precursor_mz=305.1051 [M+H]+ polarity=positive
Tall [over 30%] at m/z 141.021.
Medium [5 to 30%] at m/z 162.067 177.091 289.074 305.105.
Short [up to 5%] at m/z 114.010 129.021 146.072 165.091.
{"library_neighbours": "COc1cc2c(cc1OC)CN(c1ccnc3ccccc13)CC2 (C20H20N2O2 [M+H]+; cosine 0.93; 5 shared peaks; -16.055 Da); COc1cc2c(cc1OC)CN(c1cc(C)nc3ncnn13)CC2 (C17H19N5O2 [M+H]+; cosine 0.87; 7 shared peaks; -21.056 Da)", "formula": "C16H17ClN2O2", "fragments": "289.074 C15H14ClN2O2+, 177.091 C11H13O2+, 141.021 C6H6ClN2+", "name": "2-(3-chloropyridin-4-yl)-6,7-dimethoxy-1,2,3,4-tetrahydroisoquinoline", "smiles": "O(C)c1cc2c(cc1OC)CCN(c1ccncc1Cl)C2", "instrument": "Orbitrap ID-X", "collision_energy": "NCE 45"}
